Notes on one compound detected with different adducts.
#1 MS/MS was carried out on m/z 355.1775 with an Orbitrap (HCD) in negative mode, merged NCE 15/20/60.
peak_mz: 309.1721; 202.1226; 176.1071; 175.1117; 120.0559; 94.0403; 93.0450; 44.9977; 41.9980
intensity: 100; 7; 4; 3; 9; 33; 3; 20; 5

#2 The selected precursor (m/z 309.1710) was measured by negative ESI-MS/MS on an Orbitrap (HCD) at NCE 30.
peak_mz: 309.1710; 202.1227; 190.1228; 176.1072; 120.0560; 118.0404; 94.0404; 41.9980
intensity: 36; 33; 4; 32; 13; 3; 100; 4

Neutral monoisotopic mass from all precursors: 310.1793 from 355.1775 as [M+HCOO]-; 310.1783 from 309.1710 as [M-H]-.
1. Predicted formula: C18H22N4O
2. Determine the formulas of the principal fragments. from the [M-H]- precursor, 202.1227 C13H16NO-; 190.1228 C12H16NO-; 176.1072 C11H14NO-; 120.0560 C6H6N3-; 94.0404 C4H4N3-
3. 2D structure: O=C(c1ccc(C(C)(C)C)cc1)N1CC(Nc2ccncn2)C1
4. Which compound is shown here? N-[1-(4-tert-butylbenzoyl)azetidin-3-yl]pyrimidin-4-amine
